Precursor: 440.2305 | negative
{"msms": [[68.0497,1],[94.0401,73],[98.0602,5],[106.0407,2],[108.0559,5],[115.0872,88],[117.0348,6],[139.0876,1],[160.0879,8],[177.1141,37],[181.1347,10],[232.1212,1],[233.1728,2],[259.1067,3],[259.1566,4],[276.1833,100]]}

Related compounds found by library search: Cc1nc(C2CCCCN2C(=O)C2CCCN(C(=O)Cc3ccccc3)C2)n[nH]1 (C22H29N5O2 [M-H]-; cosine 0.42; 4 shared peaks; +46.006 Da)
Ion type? [M+HCOO]-
What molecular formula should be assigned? C22H29N5O2
Major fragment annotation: 276.1833 C14H22N5O-; 181.1347 C10H17N2O-; 177.1141 C9H13N4-; 160.0879 C9H10N3-; 117.0348 C8H5O-; 115.0872 C5H11N2O-; 98.0602 C5H8NO-; 94.0401 C4H4N3-
Annotated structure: CCCC(NC(=O)Cc1ccccc1)C(=O)NC1CCCN(c2ncccn2)C1
Instrument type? Bruker timsTOF Pro 2
Which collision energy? 60 eV
Collision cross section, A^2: 210.5
